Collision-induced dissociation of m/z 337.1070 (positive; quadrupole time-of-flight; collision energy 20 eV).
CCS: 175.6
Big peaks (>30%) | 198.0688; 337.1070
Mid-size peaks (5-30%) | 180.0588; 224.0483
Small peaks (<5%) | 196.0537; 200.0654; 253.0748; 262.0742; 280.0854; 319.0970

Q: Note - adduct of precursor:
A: [M+H]+
Q: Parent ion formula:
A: C15H18ClN4O3+
Q: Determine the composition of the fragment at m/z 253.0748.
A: C12H14ClN2O2+
Q: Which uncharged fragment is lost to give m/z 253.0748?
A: C3H4N2O
Q: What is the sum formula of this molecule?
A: C15H17ClN4O3
Q: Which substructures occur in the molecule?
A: urea, benzene ring, morpholine, aryl chloride
Q: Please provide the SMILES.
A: Cc1nonc1CNC(=O)N1CCOC(c2ccccc2Cl)C1
